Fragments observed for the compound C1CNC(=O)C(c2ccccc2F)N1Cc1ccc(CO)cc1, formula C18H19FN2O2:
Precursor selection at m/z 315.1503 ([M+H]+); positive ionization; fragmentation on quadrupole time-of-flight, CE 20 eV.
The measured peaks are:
	91.055	3
	93.071	10
	121.066	100
	193.078	7 (C10H10FN2O+)
	195.094	12 (C10H12FN2O+)
	287.156	22 (C17H20FN2O+)
	315.151	18 (C18H20FN2O2+)
Ion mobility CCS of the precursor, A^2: 174.0
